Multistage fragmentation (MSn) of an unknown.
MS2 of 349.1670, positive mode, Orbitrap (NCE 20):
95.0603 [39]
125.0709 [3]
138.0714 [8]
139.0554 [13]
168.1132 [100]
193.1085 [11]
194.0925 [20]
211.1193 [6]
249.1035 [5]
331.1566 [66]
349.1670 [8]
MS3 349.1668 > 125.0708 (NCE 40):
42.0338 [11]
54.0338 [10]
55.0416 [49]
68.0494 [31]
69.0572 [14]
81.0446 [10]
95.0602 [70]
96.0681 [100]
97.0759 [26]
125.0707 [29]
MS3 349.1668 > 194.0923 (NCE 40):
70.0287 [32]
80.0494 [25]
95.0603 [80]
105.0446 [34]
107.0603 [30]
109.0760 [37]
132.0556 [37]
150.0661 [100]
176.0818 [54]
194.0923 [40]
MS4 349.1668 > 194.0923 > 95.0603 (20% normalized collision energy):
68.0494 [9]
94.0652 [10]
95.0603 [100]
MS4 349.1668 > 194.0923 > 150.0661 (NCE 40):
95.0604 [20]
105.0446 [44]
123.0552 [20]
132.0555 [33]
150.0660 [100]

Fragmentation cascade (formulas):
C17H22FN4O3+ -(C11H13FN2O2)-> C6H9N2O+
C17H22FN4O3+ -(C8H10FNO)-> C9H12N3O2+ -(C4H5NO2)-> C5H7N2+
C17H22FN4O3+ -(C8H10FNO)-> C9H12N3O2+ -(C2H4O)-> C7H8N3O+
ADDUCT	[M+H]+
FORMULA	C17H21FN4O3
SMILES	Cn1cc(C2CN(C(=O)NCc3ccc(CO)c(F)c3)CCO2)cn1
